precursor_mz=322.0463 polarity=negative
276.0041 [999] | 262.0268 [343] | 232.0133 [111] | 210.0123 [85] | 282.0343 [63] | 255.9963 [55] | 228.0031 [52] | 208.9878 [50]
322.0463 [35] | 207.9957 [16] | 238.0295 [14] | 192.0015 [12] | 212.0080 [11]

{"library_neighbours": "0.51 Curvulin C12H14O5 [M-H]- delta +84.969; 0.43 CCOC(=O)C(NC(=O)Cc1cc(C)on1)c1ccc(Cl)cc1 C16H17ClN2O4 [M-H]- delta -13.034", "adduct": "[M-H]-", "candidate_formulas": "C13H13ClF3NO3 (-0.1 ppm), C10H14ClN3O7 (+4.8 ppm), C11H10ClF4N5 (-7.8 ppm); 81 CHNOPSFCl formulas within 10 ppm", "formula": "C13H13ClF3NO3", "precursor_ion": "C13H12ClF3NO3-", "fragments": "282.0343 C13H10ClFNO3-, 276.0041 C11H6ClF3NO2-, 262.0268 C13H9ClNO3-, 255.9963 C11H5ClF2NO2-, 232.0133 C10H6ClF3N-, 228.0031 C10H5ClF2NO-, 210.0123 C10H6ClFNO-, 208.9878 C9H4ClNO3-", "rdbe": "6", "smiles": "CCOC(=O)C(NC(=O)CC(F)(F)F)c1ccc(Cl)cc1", "name": "ethyl 2-(4-chlorophenyl)-2-(3,3,3-trifluoropropanamido)acetate", "instrument": "Bruker timsTOF Pro 2", "collision_energy": "20 eV", "ccs": "187.4"}
